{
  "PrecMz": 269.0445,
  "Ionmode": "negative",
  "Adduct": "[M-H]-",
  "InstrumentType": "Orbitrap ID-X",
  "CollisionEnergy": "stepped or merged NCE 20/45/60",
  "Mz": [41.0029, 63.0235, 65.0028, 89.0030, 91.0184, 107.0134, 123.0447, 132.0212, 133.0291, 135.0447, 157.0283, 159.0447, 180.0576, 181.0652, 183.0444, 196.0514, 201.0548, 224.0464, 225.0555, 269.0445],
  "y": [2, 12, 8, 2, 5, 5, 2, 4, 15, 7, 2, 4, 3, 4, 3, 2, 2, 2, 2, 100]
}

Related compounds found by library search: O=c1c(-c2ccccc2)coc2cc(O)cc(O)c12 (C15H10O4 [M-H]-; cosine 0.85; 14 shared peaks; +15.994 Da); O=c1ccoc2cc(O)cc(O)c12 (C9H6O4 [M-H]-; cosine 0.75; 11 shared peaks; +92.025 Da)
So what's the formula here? C15H10O5
Q: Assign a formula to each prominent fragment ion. 135.0447 C8H7O2-; 133.0291 C8H5O2-; 132.0212 C8H4O2-; 91.0184 C6H3O-; 63.0235 C5H3-
Structure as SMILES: O=c1c(-c2ccc(O)cc2)coc2cc(O)cc(O)c12
What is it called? genistein
Which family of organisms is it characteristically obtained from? Fabaceae
